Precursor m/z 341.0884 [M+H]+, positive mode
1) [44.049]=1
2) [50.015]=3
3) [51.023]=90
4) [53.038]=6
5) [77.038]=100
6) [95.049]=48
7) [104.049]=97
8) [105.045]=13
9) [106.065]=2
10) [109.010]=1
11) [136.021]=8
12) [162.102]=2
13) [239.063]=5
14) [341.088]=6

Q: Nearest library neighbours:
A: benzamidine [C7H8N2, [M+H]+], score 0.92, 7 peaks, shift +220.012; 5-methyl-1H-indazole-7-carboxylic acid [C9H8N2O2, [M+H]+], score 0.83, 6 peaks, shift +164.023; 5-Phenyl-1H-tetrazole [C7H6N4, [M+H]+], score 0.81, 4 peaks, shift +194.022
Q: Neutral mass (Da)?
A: 340.0816
Q: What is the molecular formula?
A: C17H16N4S2
Q: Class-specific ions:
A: 77.038 = phenyl
Q: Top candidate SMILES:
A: CN(C)N=C1SC(=Nc2ccccc2)C(=Nc2ccccc2)S1
Q: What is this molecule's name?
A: 4,5-bis(phenylimino)-1,3-dithiolan-2-one dimethylhydrazone
Q: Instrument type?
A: Orbitrap ID-X, MSn scans merged into one pseudo-MS2
Q: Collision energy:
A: stepped or merged NCE 15/20/30/40/60
